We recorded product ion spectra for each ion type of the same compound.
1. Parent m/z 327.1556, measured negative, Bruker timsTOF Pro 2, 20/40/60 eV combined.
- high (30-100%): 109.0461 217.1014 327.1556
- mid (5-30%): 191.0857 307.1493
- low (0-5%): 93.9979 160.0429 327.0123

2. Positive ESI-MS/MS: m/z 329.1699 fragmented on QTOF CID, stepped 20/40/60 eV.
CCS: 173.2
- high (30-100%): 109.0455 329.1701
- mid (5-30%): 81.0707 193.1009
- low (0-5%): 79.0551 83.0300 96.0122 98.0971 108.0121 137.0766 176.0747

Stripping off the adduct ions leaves 328.1629 from 327.1556 as [M-H]-; 328.1626 from 329.1699 as [M+H]+.
Which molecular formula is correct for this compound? C16H25FN2O2S. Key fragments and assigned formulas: from the [M-H]- precursor, 307.1493 C16H23N2O2S-; 217.1014 C9H17N2O2S-; 191.0857 C7H15N2O2S-; 160.0429 C6H10NO2S-; 109.0461 C7H6F-. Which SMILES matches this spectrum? CC(Cc1ccccc1F)NCC1CCCC1NS(C)(=O)=O.
